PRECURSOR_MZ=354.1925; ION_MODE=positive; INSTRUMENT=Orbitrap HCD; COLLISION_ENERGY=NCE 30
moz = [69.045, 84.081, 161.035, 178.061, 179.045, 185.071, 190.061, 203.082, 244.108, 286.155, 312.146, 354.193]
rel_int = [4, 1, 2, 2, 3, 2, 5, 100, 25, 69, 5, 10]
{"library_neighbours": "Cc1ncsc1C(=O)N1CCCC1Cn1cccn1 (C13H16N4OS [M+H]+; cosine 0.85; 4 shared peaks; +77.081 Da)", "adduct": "[M+H]+", "candidate_formulas": "C19H23N5O2 (+0.1 ppm), C14H26F3N5S (-2.5 ppm), C16H24FN5O3 (-3.1 ppm); 17 CHNOPSFCl formulas within 5 ppm", "formula": "C19H23N5O2", "fragments": "286.155 C16H20N3O2+; 244.108 C13H14N3O2+; 203.082 C11H11N2O2+", "smiles": "Cc1cc(C(=O)N2CCCC(n3ccnc3)C2)c2c(C(C)C)noc2n1"}
